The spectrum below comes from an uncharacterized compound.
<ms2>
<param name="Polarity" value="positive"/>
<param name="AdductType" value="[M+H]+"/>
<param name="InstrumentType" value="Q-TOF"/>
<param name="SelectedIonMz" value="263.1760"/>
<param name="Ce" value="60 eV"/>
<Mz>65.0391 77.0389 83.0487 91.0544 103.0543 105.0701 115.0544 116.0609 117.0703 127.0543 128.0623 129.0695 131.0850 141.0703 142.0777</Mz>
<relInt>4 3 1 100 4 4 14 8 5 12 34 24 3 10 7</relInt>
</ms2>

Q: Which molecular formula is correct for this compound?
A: C15H22N2O2
Q: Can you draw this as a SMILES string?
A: CC(N)C(=O)NCC1(c2ccccc2)CCOCC1
